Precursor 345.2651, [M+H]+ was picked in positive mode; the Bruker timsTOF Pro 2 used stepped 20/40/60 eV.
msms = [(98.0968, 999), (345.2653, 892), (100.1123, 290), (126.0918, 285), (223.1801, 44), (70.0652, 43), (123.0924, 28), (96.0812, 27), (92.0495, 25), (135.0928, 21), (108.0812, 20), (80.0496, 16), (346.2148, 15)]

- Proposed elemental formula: C20H32N4O
- Determine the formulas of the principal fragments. 223.1801 C13H23N2O+; 126.0918 C7H12NO+; 100.1123 C6H14N+; 98.0968 C6H12N+; 70.0652 C4H8N+
- Which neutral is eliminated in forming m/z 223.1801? C7H10N2
- List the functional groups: amide, tertiary amine, pyridine
- Record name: 2-[cyclopropyl(ethyl)amino]-1-(4-{methyl[(pyridin-2-yl)methyl]amino}azepan-1-yl)ethan-1-one
- Structure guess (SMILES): CCN(CC(=O)N1CCCC(N(C)Cc2ccccn2)CC1)C1CC1
